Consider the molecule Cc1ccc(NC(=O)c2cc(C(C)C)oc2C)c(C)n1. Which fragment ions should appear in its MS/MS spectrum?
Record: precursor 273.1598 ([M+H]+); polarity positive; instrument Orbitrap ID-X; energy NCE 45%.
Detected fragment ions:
- major (>30%): 123.091 149.071 151.075
- moderate (5-30%): 43.018 121.076 124.075 273.160
- minor (<5%): 122.084
